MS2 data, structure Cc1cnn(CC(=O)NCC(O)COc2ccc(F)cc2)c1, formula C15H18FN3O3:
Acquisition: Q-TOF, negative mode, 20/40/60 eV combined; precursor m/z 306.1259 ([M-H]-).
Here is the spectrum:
Strong [>30%]:
111.0252
Medium [5-30%]:
91.0192
Weak [<5%]:
81.0457; 194.0933
